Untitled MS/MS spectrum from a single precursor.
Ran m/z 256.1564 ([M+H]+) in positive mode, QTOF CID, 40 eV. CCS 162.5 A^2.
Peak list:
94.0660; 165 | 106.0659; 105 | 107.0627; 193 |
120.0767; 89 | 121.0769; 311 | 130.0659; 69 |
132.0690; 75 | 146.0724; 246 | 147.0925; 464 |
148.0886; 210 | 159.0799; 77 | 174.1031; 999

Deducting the [M+H]+ adduct from the precursor gives 256.1564 - 1.0073 = 255.1491 Da.
Tolerance 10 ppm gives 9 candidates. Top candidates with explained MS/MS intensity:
C11H18FN5O -1.6 ppm, 51%
C14H17N5 +2.9 ppm, 91%
C13H22ClN3 -4.3 ppm, 26%
C8H19F2N5O2 -6.1 ppm, 32%
Selected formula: C14H17N5 (error +2.9 ppm, RDBE 9).
Going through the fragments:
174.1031 C10H12N3+, loss of C4H6N2
148.0886 C8H10N3+, loss of C6H8N2
147.0925 C9H11N2+, loss of C5H7N3
146.0724 C8H8N3+, loss of C6H10N2
121.0769 C7H9N2+, loss of C7H9N3
The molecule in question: 1-(1-{5H,6H,7H-cyclopenta[d]pyrimidin-4-yl}azetidin-3-yl)-4-methyl-1H-pyrazole (C14H17N5), SMILES Cc1cnn(C2CN(c3ncnc4c3CCC4)C2)c1.
